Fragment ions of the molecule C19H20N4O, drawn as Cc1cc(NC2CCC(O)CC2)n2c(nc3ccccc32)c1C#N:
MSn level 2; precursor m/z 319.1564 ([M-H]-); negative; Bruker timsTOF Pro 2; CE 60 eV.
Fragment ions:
156.0575:15 165.0459:3 180.0539:4 192.0556:13 192.0606:2 193.0652:100 219.0655:5 220.0883:3
Collision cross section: 183.5
